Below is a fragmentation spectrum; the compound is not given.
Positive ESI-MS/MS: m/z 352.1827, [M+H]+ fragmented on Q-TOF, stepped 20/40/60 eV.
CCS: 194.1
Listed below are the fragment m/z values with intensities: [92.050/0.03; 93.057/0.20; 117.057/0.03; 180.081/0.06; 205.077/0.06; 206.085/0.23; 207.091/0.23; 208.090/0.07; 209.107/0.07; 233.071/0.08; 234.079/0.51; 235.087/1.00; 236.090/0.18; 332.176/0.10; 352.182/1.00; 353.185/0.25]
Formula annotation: C21H22FN3O. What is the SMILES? O=C(NCCC1(F)CCC1)c1cc2ccccc2n1Cc1ccncc1.
